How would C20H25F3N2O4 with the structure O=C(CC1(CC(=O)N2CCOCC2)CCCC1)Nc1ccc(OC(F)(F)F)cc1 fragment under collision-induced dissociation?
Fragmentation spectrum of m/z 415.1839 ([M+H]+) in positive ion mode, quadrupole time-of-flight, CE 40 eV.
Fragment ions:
| 88.076 | 74 |
| 109.065 | 79 |
| 114.056 | 141 |
| 196.134 | 81 |
| 210.150 | 642 |
| 238.144 | 1000 |
| 300.122 | 124 |
| 328.117 | 105 |
Collision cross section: 197.9
